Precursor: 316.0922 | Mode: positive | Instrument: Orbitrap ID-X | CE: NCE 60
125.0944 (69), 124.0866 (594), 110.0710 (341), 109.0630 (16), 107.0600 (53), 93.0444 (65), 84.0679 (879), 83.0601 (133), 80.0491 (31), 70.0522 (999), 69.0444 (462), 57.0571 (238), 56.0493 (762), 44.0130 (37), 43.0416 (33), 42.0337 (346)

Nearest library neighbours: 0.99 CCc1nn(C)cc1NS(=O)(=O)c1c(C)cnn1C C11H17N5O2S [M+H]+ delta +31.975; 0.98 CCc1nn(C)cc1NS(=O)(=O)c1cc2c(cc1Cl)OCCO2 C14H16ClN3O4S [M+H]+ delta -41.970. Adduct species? [M+H]+. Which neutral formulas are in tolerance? C18H18ClNS (+0.2 ppm), C13H15F2N3O2S (-1.2 ppm), C10H13F4N3O4 (+2.2 ppm), C15H19ClFNOS (-3.4 ppm), C14H16F2NO3P (+4.2 ppm); 24 CHNOPSFCl formulas within 5 ppm. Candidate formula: C13H15F2N3O2S. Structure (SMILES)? CCc1nn(C)cc1NS(=O)(=O)c1cc(C)c(F)cc1F.
